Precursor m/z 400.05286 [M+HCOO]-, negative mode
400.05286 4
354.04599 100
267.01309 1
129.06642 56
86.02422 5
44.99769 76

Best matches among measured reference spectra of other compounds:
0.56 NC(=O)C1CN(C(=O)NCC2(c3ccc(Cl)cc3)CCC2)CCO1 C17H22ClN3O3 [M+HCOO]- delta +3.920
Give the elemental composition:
C14H18BrN3O3
Give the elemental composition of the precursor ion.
C15H19BrN3O5-
Write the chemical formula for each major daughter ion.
354.04599 C14H17BrN3O3-, 129.06642 C5H9N2O2-, 86.02422 C3H4NO2-
Resolved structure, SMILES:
CC(NC(=O)N1CCOC(C(N)=O)C1)c1ccc(Br)cc1
So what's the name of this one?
N4-[(1R)-1-(4-bromophenyl)ethyl]morpholine-2,4-dicarboxamide
Instrument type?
Orbitrap ID-X
Collision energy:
NCE 15
